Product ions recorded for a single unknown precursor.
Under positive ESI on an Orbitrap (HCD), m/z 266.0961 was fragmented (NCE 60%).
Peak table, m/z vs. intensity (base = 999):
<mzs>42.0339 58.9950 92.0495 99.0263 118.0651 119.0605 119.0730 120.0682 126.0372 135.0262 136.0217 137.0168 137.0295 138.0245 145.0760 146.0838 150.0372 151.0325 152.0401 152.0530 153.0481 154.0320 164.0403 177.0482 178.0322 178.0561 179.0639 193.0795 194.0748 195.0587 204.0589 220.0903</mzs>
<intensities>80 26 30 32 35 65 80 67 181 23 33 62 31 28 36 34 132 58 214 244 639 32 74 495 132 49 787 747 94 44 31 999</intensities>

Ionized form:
[M+H]+
Top-ranked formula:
C12H15N3O2S
Annotated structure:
c12c(NC(C)C(=O)O)nc(C)nc1sc(C)c2C
